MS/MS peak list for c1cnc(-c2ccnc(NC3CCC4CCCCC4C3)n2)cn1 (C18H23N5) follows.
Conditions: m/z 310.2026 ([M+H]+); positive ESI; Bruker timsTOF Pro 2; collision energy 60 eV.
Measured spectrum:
174.0779 100 | 133.0639 83 | 132.0560 37 | 95.0857 36 | 105.0450 30 | 81.0699 28 | 157.0515 20 | 79.0546 16 | 147.0669 10 | 79.0292 6 | 77.0385 5 | 93.0701 5 | 69.0449 4 | 91.0544 3 | 130.0408 3 | 67.0545 2
CCS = 183.5
